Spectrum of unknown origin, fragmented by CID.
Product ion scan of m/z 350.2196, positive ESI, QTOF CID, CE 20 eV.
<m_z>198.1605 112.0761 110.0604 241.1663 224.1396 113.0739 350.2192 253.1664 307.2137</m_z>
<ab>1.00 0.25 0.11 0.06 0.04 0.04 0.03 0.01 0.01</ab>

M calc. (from [M+H]+): 350.2196 - 1.0073 = 349.2123 Da
There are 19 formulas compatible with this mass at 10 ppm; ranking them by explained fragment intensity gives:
C17H27N5O3 +2.7 ppm, 98%
C12H28ClN9O +5.1 ppm, 98%
C11H28N9O2P +5.6 ppm, 98%
Candidate C17H27N5O3 preferred (+2.7 ppm, RDBE 7); candidates such as C12H28ClN9O achieve the same coverage only with more heteroatom kinds.
Diagnostic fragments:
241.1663 C11H21N4O2+, loss of C6H7NO
224.1396 C11H18N3O2+, loss of C6H10N2O
198.1605 C10H20N3O+, loss of C7H8N2O2
112.0761 C6H10NO+, loss of C11H18N4O2
110.0604 C6H8NO+, loss of C11H20N4O2
Substructures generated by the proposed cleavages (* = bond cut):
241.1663 *NC(=O)N1CCN(C(=O)N2CCCCC2)CC1
224.1396 *C(=O)N1CCN(C(=O)N2CCCCC2)CC1
198.1605 *N1CCN(C(=O)N2CCCCC2)CC1
112.0761 *C(=O)N1CCCCC1
With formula C17H27N5O3, the structure that explains the spectrum is CCc1ncc(CNC(=O)N2CCN(C(=O)N3CCCCC3)CC2)o1.
